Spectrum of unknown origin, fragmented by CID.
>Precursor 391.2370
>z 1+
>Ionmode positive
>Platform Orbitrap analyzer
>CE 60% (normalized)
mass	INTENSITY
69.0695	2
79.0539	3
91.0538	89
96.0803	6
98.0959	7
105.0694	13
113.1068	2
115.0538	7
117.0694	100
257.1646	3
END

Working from [M+H]+: M = 391.2370 - 1.0073 = 390.2297 Da.
Formula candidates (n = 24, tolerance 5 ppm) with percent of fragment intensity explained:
C20H31ClN6 -0.4 ppm, 100%
C18H27FN8O +1.4 ppm, 100%
C25H30N2O2 -2.6 ppm, 100%
Both C25H30N2O2 and C20H31ClN6 annotate the same product ions, yet the formula is C25H30N2O2 (-2.6 ppm, RDBE 12).
Interpreting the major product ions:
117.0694 C9H9+, loss of C16H22N2O2
115.0538 C9H7+, loss of C16H24N2O2
105.0694 C8H9+, loss of C17H22N2O2
98.0959 C6H12N+, loss of C19H19NO2
96.0803 C6H10N+, loss of C19H21NO2
91.0538 C7H7+, loss of C18H24N2O2; benzyl/tropylium
Output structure CCC(CC)(C1=NC(Cc2ccccc2)CO1)C1=NC(Cc2ccccc2)CO1, formula C25H30N2O2.
